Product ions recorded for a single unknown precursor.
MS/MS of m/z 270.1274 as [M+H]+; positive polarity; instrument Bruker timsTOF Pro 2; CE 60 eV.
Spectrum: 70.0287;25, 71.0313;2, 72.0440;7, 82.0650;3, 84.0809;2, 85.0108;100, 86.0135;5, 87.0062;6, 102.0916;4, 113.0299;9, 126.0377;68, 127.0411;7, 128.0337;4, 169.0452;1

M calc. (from [M+H]+): 270.1274 - 1.0073 = 269.1201 Da
19 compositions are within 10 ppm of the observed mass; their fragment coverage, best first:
C12H19N3O2S +1.2 ppm, 98%
C14H17F2NO2 -9.7 ppm, 95%
C9H17F2N3O4 +5.2 ppm, 93%
C12H16FN3O3 +9.5 ppm, 68%
best_formula=C12H19N3O2S ppm_error=+1.2 rdbe=5
Fragment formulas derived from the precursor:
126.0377 C6H8NS+, loss of C6H12N2O2
113.0299 C5H7NS+, loss of C7H13N2O2
102.0916 C5H12NO+, loss of C7H8N2OS
72.0440 C3H6NO+, loss of C9H14N2OS
70.0287 C3H4NO+, loss of C9H16N2OS
Fragment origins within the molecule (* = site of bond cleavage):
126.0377 *CCc1csc(C)n1
113.0299 *Cc1csc(C)n1
102.0916 *N1CCOCC1C
72.0440 *CCNC(*)=O
Answer: 3-methyl-N-[2-(2-methyl-1,3-thiazol-4-yl)ethyl]morpholine-4-carboxamide; C12H19N3O2S; Cc1nc(CCNC(=O)N2CCOCC2C)cs1
